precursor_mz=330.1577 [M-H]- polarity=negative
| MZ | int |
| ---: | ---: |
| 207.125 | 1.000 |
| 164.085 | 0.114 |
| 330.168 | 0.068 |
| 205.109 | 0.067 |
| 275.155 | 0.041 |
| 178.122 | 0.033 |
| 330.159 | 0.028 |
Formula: C16H21N5O3
Precursor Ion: C16H20N5O3-
Groups: amide, pyrrolidine, pyrimidine
Smiles: Cc1nc(C(=O)N2CCC(c3cc(O)nc(N(C)C)n3)C2)c(C)o1
Name: 6-[1-(2,5-dimethyl-1,3-oxazole-4-carbonyl)pyrrolidin-3-yl]-2-(dimethylamino)pyrimidin-4-ol
Instrument: Bruker timsTOF Pro 2
Collision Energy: 40 eV
Ccs: 189.1
